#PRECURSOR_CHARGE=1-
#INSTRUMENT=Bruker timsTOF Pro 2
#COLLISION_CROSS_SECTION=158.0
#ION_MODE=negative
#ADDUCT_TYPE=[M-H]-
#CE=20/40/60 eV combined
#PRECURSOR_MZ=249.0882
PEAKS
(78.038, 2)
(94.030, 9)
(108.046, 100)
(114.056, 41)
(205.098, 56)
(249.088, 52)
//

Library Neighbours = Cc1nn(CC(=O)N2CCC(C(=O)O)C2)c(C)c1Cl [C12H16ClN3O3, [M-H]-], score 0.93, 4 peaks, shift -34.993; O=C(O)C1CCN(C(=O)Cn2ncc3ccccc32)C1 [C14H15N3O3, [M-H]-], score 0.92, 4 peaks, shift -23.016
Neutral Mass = 250.0954
Candidate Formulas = C12H14N2O4 (+0.5 ppm), C7H15ClN6O2 (+3.9 ppm), C13H10N6 (-4.9 ppm), C12H17ClF2O (+7.5 ppm); 15 CHNOPSFCl formulas within 10 ppm
Formula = C12H14N2O4
Fragments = 205.098 C11H13N2O2-, 114.056 C5H8NO2-, 108.046 C6H6NO-, 94.030 C5H4NO-
Groups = carboxylic acid; amide; pyridine; pyrrolidine
Smiles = O=C(O)C1CCN(C(=O)Cn2ccccc2=O)C1
Name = 1-[2-(2-oxo-1,2-dihydropyridin-1-yl)acetyl]pyrrolidine-3-carboxylic acid
